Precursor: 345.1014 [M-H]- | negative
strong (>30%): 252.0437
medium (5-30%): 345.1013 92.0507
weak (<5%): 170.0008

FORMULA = C18H19ClN2O3
FRAGMENTS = 252.0437 C12H11ClNO3-; 92.0507 C6H6N-
NAME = 1-(2-chloro-5-hydroxybenzoyl)-4-[(pyridin-4-yl)methyl]piperidin-4-ol
SMILES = O=C(c1cc(O)ccc1Cl)N1CCC(O)(Cc2ccncc2)CC1
INSTRUMENT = Bruker timsTOF Pro 2
COLLISION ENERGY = 20 eV
CCS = 187.2
